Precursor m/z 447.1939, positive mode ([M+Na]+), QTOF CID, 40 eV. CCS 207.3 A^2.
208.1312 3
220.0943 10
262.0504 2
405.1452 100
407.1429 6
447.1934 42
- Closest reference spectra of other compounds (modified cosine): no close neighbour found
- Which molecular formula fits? C21H32N2O5S
- Key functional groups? ester, amide, sulfonamide, benzene ring, piperidine
- Predicted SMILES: Cc1ccc(C)c(S(=O)(=O)NCCC(=O)N2CCCC(CC(=O)OC(C)C)C2)c1
